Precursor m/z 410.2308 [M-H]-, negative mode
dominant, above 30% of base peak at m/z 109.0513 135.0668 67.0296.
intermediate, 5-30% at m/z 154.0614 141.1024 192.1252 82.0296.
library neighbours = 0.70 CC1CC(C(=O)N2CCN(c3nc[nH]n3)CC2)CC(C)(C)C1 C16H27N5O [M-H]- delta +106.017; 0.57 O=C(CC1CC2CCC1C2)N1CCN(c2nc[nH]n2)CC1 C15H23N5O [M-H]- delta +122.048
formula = C21H29N7O2
precursor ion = C21H28N7O2-
fragments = 192.1252 C9H14N5-; 109.0513 C4H5N4-; 82.0296 C4H4NO-; 67.0296 C3H3N2-
name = 4-AMINO-N-BENZYL-2-(4-{[(PROPAN-2-YL)CARBAMOYL]METHYL}PIPERAZIN-1-YL)PYRIMIDINE-5-CARBOXAMIDE
smiles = CC(C)NC(=O)CN1CCN(c2ncc(C(=O)NCc3ccccc3)c(N)n2)CC1
instrument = Orbitrap ID-X
collision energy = NCE 60
